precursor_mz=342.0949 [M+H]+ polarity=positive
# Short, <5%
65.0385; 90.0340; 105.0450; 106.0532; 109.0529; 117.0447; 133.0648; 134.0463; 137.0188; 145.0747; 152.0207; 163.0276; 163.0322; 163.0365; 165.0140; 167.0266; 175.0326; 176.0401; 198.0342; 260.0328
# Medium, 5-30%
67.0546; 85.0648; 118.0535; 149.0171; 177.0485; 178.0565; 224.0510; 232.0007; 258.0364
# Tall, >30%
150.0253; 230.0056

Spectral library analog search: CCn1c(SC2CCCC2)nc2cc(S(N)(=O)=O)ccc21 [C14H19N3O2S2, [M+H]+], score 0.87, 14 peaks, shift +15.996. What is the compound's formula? C14H19N3O3S2. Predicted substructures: sulfonamide, thioether, benzene ring, imidazole. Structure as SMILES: CCn1c(SCC2CCCO2)nc2cc(S(N)(=O)=O)ccc21. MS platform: Bruker timsTOF Pro 2. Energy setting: 60 eV. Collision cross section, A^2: 180.3.
